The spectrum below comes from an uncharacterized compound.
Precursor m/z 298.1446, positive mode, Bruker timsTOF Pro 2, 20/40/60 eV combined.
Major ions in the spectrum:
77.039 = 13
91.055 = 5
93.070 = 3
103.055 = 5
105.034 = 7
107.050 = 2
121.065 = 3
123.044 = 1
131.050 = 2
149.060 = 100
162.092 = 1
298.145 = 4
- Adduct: [M+H]+
- Give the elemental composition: C18H19NO3
- Which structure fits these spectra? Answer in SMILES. c1ccc2c(c1)CC(CNCc1cccc3c1OCCO3)O2
